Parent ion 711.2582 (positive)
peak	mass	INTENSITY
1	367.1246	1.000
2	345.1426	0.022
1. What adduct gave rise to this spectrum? [2M+Na]+
2. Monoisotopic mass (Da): 344.1348
3. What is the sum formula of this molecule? C16H19F3N2O3
4. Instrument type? Bruker timsTOF Pro 2
5. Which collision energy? 20 eV
6. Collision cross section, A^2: 234.9
